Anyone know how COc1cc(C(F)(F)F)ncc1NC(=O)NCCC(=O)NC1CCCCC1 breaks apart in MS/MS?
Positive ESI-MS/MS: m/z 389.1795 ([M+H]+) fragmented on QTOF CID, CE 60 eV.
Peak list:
>30%: 199.0319 / 219.0386
5-30%: 173.0528 / 149.0352 / 193.0589 / 158.0292 / 178.0352
<5%: 130.0343
